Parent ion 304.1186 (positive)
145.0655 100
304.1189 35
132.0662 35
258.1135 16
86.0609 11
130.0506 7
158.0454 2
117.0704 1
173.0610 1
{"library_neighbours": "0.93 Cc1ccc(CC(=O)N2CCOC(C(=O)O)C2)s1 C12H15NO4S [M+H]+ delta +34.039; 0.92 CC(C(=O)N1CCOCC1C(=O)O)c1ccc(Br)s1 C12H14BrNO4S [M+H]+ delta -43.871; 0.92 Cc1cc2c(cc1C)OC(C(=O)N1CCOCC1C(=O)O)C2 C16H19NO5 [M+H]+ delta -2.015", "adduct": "[M+H]+", "candidate_formulas": "C17H21NS2 (-0.7 ppm), C16H17NO5 (+2.1 ppm), C14H14FN5O2 (-6.0 ppm); 37 CHNOPSFCl formulas within 10 ppm", "formula": "C16H17NO5", "groups": "carboxylic acid; amide; benzene ring; morpholine; furan", "smiles": "CC(C(=O)N1CCOC(C(=O)O)C1)c1cc2ccccc2o1", "name": "4-[2-(1-benzofuran-2-yl)propanoyl]morpholine-2-carboxylic acid", "instrument": "Bruker timsTOF Pro 2", "collision_energy": "20 eV", "ccs": "168.7"}
